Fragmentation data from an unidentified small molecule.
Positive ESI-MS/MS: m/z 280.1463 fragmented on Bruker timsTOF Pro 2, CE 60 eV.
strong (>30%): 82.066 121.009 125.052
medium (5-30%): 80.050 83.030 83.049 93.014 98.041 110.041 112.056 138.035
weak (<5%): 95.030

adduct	[M+H]+
formula	C14H18FN3O2
smiles	NC(=O)c1ccc(NC(=O)CC2CCNCC2)cc1F
